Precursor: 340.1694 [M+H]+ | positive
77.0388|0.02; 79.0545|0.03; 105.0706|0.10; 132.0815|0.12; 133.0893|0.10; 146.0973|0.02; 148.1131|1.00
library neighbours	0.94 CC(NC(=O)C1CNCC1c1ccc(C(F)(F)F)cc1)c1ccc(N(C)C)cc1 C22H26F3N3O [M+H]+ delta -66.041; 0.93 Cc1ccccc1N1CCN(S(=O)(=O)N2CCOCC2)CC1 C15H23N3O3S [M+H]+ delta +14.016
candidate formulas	C16H25N3O3S (+1.4 ppm), C14H22FN7S (-6.0 ppm), C12H21N9OS (+9.3 ppm); 41 CHNOPSFCl formulas within 10 ppm
formula	C16H25N3O3S
fragments	148.1131 C10H14N+, 132.0815 C9H10N+, 105.0706 C8H9+
smiles	Cc1cccc(C)c1N1CCN(S(=O)(=O)N2CCOCC2)CC1
instrument	Bruker timsTOF Pro 2
collision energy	60 eV
ccs	175.8
